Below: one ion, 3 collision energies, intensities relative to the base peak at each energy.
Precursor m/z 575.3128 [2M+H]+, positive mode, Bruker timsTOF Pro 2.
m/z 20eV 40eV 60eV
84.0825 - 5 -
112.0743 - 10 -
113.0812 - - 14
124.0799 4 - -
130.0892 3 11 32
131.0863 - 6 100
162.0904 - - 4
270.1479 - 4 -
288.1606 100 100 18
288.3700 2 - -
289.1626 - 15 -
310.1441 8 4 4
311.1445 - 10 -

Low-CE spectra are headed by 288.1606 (C17H22NO3+); high-CE spectra are headed by 131.0863 (C10H11+).
Question: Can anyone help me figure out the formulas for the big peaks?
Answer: 288.1606 C17H22NO3+; 131.0863 C10H11+
Question: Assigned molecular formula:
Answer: C17H21NO3
Question: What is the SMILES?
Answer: O=C(O)C1CCCN(C(=O)C2CCCc3ccccc32)C1
